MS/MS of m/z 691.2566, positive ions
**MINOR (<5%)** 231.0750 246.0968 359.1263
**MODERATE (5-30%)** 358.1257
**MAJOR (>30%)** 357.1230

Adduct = [2M+Na]+
Formula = C17H19FN2O4
Groups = amide; alcohol; benzene ring; aryl fluoride
Smiles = n1oc(CO)cc1C1CN(C(=O)C(CC)Oc2ccccc2F)C1
Instrument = Bruker timsTOF Pro 2
Collision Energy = stepped 20/40/60 eV
Ccs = 257.0
